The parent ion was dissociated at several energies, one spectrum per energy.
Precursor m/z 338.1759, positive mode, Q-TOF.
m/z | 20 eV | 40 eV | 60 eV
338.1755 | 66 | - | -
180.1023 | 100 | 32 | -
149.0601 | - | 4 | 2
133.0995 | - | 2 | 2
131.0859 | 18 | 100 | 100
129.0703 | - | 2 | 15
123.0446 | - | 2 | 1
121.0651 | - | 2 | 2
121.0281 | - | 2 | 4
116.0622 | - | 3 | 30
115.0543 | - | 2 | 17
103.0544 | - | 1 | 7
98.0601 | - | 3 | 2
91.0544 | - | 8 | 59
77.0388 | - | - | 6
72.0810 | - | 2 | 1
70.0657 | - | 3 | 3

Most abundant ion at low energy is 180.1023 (C10H14NO2+); at high energy it is 131.0859 (C10H11+).
ADDUCT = [M+H]+
FRAGMENTS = 180.1023 C10H14NO2+; 131.0859 C10H11+; 129.0703 C10H9+; 116.0622 C9H8+; 115.0543 C9H7+; 91.0544 C7H7+
FORMULA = C21H23NO3
SMILES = CN(CC1COc2ccccc2O1)C(=O)Cc1ccc2c(c1)CCC2
